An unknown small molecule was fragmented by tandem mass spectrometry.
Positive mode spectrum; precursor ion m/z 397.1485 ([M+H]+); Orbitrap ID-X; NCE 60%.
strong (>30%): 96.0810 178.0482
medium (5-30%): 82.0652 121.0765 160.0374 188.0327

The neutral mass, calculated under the [M+H]+ assumption, is 397.1485 - 1.0073 = 396.1412 Da.
Elemental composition C18H19F3N4O3 (+0.8 ppm, RDBE 10), picked from 73 formulas within 5 ppm.
Explained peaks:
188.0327 C8H5F3NO+, loss of C10H15N3O2
160.0374 C7H5F3N+, loss of C11H15N3O3
121.0765 C7H9N2+, loss of C11H11F3N2O3
96.0810 C6H10N+, loss of C12H10F3N3O3
Note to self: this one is COCc1nnc(C23CCC2CCN3C(=O)Cc2cc(C(F)(F)F)ccn2)o1, C18H19F3N4O3.
